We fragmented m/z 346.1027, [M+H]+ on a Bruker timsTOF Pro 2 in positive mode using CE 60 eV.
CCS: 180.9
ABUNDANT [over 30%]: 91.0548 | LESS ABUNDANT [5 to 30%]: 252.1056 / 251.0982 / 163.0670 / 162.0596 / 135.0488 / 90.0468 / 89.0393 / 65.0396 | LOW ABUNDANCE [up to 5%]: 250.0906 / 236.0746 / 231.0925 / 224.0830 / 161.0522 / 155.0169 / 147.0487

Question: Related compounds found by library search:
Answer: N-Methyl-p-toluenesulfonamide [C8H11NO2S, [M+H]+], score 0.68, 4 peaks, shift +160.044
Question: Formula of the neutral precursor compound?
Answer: C17H16FN3O2S
Question: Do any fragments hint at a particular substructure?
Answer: 91.0548 = benzyl/tropylium
Question: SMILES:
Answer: CNS(=O)(=O)c1cccc(CNc2ccnc3c(F)cccc23)c1
